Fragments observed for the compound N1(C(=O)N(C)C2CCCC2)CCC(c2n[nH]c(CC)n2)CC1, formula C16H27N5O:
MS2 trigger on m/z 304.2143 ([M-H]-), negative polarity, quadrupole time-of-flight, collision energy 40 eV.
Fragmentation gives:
96.082 = 2
104.038 = 2
135.080 = 21
148.086 = 2
150.103 = 29
162.101 = 6
177.111 = 2
179.130 = 42
304.216 = 100
CCS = 191.7
